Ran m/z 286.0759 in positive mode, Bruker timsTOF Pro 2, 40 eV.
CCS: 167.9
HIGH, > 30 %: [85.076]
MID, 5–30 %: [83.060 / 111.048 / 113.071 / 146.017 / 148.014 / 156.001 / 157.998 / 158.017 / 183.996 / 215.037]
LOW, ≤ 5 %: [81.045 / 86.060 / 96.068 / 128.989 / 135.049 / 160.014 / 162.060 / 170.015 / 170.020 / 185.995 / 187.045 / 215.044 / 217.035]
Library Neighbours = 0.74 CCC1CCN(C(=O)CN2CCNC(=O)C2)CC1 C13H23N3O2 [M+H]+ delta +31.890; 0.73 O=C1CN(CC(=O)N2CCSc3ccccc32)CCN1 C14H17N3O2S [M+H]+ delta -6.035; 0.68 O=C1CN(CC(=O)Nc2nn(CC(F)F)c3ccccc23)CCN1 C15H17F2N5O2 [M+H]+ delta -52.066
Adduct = [M+H]+
Candidate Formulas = C9H14ClF2N3O3 (-1.9 ppm), C12H13ClFN3O2 (+2.1 ppm), C14H12N3O2P (+6.7 ppm); 34 CHNOPSFCl formulas within 10 ppm
Formula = C12H13ClFN3O2
Smiles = CN1CC(C(=O)Nc2ccc(F)c(Cl)c2)NCC1=O
